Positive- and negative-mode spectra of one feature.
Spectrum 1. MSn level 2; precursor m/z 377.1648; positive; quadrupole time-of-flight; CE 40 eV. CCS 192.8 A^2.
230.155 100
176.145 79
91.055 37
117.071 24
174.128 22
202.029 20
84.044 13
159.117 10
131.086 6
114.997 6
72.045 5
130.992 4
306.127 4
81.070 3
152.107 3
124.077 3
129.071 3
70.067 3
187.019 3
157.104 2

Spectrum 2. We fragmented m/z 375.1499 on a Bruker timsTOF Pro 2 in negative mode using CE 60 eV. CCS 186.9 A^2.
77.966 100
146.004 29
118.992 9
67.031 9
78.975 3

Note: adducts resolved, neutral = 376.1575 from 377.1648 as [M+H]+, 376.1572 from 375.1499 as [M-H]-.
Q: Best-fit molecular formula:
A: C18H24N4O3S
Q: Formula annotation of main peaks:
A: from the [M-H]- precursor, 146.004 C3H4N3O2S-; 77.966 NO2S-; 67.031 C3H3N2-
Q: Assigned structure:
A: NS(=O)(=O)c1cnn(CCC(=O)N2CCCC2CCc2ccccc2)c1
